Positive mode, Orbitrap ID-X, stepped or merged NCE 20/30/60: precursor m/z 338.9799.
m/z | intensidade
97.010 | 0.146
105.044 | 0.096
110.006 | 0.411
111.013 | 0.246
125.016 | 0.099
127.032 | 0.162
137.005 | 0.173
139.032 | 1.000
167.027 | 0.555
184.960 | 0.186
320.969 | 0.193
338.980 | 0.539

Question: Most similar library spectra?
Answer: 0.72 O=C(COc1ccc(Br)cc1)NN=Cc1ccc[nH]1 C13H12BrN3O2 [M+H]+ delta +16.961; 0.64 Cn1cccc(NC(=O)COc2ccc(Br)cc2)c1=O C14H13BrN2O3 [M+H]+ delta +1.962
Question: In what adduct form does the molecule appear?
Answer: [M+H]+
Question: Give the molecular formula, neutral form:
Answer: C13H11BrN2O2S
Question: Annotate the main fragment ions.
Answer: 320.969 C13H10BrN2OS+; 167.027 C7H7N2OS+; 139.032 C6H7N2S+; 111.013 C5H5NS+; 110.006 C5H4NS+
Question: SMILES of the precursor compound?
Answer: O=C(COc1cccc(Br)c1)NN=Cc1cccs1
